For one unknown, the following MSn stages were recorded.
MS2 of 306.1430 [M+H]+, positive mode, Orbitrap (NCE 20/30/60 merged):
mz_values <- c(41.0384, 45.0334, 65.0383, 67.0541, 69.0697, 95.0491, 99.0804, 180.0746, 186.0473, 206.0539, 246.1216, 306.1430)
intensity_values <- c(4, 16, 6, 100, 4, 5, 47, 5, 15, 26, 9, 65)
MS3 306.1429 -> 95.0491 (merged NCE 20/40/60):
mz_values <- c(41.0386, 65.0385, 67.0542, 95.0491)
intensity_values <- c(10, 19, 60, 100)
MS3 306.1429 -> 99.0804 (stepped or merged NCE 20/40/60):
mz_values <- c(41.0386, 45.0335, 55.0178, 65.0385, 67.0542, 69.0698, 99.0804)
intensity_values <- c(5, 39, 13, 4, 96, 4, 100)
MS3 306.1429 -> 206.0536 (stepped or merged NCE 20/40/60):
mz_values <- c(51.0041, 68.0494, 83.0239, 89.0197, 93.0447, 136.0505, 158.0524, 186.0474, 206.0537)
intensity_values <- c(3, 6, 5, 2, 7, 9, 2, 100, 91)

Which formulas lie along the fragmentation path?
C13H19F3N3O2+ -(C7H12F3N3O)-> C6H7O+
C13H19F3N3O2+ -(C7H8F3N3O)-> C6H11O+
C13H19F3N3O2+ -(C6H12O)-> C7H7F3N3O+
{"formula": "C13H18F3N3O2", "smiles": "COCC1(C(=O)Nc2c(C)c(C(F)(F)F)nn2C)CCC1"}
